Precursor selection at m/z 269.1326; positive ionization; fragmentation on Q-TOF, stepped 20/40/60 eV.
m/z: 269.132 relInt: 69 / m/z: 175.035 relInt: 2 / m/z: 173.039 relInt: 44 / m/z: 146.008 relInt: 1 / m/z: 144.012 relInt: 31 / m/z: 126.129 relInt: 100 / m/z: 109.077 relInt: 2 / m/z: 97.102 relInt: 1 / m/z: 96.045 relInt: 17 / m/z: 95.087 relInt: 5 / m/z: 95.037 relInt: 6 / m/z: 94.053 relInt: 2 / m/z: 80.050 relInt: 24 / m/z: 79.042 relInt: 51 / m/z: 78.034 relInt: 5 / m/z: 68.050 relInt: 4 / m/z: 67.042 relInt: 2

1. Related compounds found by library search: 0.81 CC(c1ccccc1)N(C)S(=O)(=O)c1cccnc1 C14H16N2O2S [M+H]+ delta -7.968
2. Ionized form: [M+H]+
3. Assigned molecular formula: C13H20N2O2S
4. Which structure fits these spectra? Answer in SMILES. CC1CCC(N(C)S(=O)(=O)c2cccnc2)CC1
